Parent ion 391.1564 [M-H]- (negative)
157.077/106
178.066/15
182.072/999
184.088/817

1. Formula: C25H20N4O
2. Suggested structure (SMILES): Cc1ncc(NC(=O)NC2c3ccccc3-c3ccccc32)c(-c2ccccc2)n1
3. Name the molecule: TrkA-IN-1
4. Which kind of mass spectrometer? Orbitrap ID-X
5. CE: NCE 60%
